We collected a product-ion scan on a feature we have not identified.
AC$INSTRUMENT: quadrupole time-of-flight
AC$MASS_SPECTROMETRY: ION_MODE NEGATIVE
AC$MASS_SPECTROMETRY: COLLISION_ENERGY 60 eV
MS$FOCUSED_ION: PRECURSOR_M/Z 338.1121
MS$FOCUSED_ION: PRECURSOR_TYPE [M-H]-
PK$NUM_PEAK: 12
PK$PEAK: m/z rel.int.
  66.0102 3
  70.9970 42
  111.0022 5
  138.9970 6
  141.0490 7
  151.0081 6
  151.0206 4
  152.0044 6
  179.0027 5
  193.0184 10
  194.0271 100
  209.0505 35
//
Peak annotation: 141.0490 C6H9N2S-, 138.9970 C5H3N2OS-, 111.0022 C4H3N2S-. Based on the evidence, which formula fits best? C14H21N5OS2. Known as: 2-(dimethylamino)-4-methyl-N-[5-(pentan-3-yl)-1,3,4-thiadiazol-2-yl]-1,3-thiazole-5-carboxamide. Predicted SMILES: CCC(CC)c1nnc(NC(=O)c2sc(N(C)C)nc2C)s1.
